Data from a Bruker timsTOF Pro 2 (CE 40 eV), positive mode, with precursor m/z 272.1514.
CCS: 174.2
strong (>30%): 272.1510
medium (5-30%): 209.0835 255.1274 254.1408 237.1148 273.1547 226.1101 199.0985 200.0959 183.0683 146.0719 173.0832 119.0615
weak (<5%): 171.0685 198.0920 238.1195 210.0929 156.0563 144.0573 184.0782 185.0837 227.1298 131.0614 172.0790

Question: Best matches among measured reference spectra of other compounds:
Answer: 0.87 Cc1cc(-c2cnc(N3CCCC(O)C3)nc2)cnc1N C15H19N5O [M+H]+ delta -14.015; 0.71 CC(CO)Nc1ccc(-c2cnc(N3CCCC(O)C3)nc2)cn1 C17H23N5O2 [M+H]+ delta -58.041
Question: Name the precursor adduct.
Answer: [M+H]+
Question: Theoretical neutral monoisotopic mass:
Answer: 271.1433
Question: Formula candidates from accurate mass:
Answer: C14H17N5O (+3.0 ppm), C12H22N3O2P (-3.1 ppm), C14H25NS2 (+4.7 ppm); 14 CHNOPSFCl formulas within 10 ppm
Question: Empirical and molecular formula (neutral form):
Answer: C14H17N5O
Question: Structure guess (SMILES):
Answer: Nc1ccc(-c2cnc(N3CCCC(O)C3)nc2)cn1
